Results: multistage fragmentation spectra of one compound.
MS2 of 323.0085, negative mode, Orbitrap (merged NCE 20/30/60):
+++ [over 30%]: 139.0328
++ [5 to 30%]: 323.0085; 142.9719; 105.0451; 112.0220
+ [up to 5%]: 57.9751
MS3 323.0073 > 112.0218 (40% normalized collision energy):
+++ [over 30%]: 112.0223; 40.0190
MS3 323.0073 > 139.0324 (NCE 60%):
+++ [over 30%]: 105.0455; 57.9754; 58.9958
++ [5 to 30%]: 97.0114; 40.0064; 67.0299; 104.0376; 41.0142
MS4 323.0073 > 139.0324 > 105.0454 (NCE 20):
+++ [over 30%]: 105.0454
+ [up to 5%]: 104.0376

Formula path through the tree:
C14H12ClN2OS2- -(C9H6ClNOS)-> C5H6NS-
Question: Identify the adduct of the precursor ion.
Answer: [M-H]-
Question: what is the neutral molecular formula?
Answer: C14H13ClN2OS2
Question: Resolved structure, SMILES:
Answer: O=C(CSc1ccc(Cl)cc1)Nc1nc2c(s1)CCC2
